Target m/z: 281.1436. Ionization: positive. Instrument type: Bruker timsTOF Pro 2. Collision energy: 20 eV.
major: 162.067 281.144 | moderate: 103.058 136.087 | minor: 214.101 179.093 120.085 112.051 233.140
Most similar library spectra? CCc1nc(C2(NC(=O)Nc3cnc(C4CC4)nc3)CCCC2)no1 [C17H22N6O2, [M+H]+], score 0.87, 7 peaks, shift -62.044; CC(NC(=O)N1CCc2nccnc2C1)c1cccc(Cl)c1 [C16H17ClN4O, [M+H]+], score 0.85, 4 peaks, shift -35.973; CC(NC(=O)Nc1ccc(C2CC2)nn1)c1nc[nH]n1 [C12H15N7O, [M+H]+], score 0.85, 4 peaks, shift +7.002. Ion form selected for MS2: [M+H]+. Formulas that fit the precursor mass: C13H20N4OS (+1.9 ppm), C8H15F3N8 (-3.0 ppm), C10H18F6N2 (-3.9 ppm), C11H22FN2O3P (+4.0 ppm); 18 CHNOPSFCl formulas within 10 ppm. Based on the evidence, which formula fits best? C13H20N4OS. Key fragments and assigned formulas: 162.067 C8H8N3O+, 136.087 C7H10N3+, 103.058 C5H11S+. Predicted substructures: urea, thioether, pyrimidine. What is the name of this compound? 1-(2-cyclopropylpyrimidin-5-yl)-3-[1-(methylsulfanyl)butan-2-yl]urea. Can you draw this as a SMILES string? CCC(CSC)NC(=O)Nc1cnc(C2CC2)nc1.
